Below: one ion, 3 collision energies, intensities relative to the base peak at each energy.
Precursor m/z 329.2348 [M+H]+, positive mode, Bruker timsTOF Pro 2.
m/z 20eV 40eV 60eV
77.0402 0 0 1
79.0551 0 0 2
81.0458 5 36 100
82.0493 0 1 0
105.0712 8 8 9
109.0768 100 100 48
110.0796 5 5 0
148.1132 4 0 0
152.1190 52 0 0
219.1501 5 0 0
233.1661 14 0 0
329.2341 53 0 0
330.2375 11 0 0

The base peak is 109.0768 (C6H9N2+) when the collision energy is low and 81.0458 (C4H5N2+) when it is high.
Based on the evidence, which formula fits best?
C19H28N4O
2D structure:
CCN(Cc1cccc(C)c1)C(=O)CN(C)Cc1ccnn1CC
